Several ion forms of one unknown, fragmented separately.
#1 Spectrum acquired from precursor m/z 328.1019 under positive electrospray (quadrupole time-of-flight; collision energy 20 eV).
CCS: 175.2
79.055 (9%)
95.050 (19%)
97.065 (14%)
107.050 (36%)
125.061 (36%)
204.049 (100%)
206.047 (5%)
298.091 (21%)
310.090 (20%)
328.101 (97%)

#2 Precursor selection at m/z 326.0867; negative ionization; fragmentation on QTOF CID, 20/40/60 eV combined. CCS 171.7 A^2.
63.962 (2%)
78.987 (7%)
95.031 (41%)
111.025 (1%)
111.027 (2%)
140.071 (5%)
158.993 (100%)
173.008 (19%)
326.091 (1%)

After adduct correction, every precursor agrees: 327.0946 from 328.1019 as [M+H]+, 327.0940 from 326.0867 as [M-H]-.
Formula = C15H18FNO4S
Fragments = from the [M-H]- precursor, 173.008 C7H6FO2S-, 158.993 C6H4FO2S-, 140.071 C7H10NO2-, 95.031 C6H4F-, 78.987 CH3O2S-
Smiles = O=C(NCCS(=O)(=O)c1ccc(F)cc1)C1CC12CCOC2
